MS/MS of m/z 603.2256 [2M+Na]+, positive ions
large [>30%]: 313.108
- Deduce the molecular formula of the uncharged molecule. C14H15FN4O2
- Precursor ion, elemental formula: C28H30F2N8NaO4+
- Instrument: Bruker timsTOF Pro 2
- Energy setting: stepped 20/40/60 eV
- Collision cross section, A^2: 236.2
